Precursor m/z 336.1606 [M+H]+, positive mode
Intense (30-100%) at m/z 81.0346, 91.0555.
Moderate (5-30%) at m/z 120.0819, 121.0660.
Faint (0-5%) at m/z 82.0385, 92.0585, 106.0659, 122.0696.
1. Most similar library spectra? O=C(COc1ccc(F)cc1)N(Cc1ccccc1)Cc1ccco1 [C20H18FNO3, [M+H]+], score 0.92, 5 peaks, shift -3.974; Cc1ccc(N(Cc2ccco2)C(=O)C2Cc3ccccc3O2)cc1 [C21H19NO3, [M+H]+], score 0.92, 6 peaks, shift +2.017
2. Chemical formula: C21H21NO3
3. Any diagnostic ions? 91.0555 = benzyl/tropylium
4. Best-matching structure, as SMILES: COc1cccc(CC(=O)N(Cc2ccccc2)Cc2ccco2)c1
5. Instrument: Bruker timsTOF Pro 2
6. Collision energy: 40 eV
7. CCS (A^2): 181.7
